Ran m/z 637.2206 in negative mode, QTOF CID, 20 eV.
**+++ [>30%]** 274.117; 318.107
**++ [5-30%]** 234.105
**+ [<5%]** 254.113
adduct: [2M-H]-
neutral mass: 319.1144
formula: C13H16F3N3O3
fragments: 318.107 C13H15F3N3O3-, 274.117 C12H15F3N3O-, 234.105 C12H13FN3O-
smiles: CCCn1cc(C(=O)N2CCC(C(=O)O)(C(F)(F)F)C2)cn1
